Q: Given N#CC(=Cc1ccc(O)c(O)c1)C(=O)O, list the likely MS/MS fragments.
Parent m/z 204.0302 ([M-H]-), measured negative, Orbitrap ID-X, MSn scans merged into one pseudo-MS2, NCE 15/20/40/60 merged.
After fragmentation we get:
tall: 160.0402 [C9H6NO2-]
medium: 131.0376 [C8H5NO-], 159.0326 [C9H5NO2-]
short: 109.0294 [C6H5O2-], 114.0349 [C8H4N-], 142.0298 [C9H4NO-], 204.0299 [C10H6NO4-]
